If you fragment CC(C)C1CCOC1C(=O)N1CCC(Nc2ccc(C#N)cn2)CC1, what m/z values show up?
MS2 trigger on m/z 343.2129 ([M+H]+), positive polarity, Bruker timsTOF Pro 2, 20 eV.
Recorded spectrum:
#mz,rel_int
83.0860,10
84.0814,4
95.0861,6
113.0967,100
185.0717,48
203.1299,11
224.1661,2
315.2180,8
325.2017,3
343.2134,92
CCS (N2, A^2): 186.5
